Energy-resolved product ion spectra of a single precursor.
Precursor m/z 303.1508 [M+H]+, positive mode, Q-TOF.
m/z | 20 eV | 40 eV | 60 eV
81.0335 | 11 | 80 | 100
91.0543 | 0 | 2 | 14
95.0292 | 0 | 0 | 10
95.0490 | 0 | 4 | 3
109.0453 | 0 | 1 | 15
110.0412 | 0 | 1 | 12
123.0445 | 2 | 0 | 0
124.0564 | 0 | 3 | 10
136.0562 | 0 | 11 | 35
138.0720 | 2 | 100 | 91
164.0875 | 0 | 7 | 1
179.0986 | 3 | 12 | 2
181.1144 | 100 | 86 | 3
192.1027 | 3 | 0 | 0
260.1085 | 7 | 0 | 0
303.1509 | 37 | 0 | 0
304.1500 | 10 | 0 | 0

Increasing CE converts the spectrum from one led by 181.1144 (C10H14FN2+) to one led by 81.0335 (C5H5O+).
FRAGMENTS: 181.1144 C10H14FN2+, 179.0986 C10H12FN2+, 138.0720 C8H9FN+, 136.0562 C8H7FN+, 124.0564 C7H7FN+, 110.0412 C6H5FN+, 109.0453 C7H6F+, 95.0292 C6H4F+
FORMULA: C17H19FN2O2
SMILES: O=C(CCc1ccco1)N1CCN(c2ccc(F)cc2)CC1
